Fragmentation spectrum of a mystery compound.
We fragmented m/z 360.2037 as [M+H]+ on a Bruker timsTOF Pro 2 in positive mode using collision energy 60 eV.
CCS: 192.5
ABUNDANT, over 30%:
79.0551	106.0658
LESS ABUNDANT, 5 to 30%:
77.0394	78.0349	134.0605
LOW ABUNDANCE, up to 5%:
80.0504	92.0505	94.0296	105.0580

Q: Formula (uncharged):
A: C18H25N5O3
Q: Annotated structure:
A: Cn1nc(C2CC(O)C(CNC(=O)c3cccn3C3CC3)C2)n(C)c1=O
